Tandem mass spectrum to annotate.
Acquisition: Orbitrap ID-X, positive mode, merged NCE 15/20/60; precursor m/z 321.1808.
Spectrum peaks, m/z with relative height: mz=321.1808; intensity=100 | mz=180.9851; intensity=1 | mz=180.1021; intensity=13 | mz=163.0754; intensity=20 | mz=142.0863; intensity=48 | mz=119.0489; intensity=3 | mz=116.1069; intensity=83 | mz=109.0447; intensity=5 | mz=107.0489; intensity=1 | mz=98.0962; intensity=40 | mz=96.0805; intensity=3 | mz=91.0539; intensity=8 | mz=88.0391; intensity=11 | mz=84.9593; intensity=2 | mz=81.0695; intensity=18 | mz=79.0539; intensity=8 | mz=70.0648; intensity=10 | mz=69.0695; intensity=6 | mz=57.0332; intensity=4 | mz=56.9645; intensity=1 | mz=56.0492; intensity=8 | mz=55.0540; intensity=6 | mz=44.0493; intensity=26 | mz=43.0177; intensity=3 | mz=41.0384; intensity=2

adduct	[M+H]+
neutral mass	320.1736
fragments	163.0754 C10H11O2+; 142.0863 C7H12NO2+; 116.1069 C6H14NO+; 98.0962 C6H12N+; 44.0493 C2H6N+
diagnostic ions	91.0539 = benzyl/tropylium
formula	C17H24N2O4
rdbe	7
smiles	O=C(NCCc1ccc2c(c1)OCCO2)N1CCCC(CO)C1
